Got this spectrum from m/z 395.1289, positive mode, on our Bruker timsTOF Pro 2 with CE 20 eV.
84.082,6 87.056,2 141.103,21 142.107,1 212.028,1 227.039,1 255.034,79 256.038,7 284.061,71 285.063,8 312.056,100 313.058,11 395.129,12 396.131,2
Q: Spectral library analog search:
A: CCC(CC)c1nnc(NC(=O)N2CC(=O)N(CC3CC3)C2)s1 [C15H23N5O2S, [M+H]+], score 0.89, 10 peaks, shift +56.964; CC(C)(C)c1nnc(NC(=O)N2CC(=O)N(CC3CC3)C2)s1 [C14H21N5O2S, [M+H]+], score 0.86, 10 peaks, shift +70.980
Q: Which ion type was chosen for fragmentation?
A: [M+H]+
Q: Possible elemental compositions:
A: C15H21ClF2N4O4 (-0.8 ppm), C18H20ClFN4O3 (+2.1 ppm), C18H28ClFO2S2 (+3.3 ppm), C11H25ClFN4O6P (+8.1 ppm); 175 CHNOPSFCl formulas within 10 ppm
Q: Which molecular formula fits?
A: C18H20ClFN4O3
Q: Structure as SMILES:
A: O=C1CN(C(=O)NC2CCN(c3ccc(F)c(Cl)c3)C2=O)CN1CC1CC1
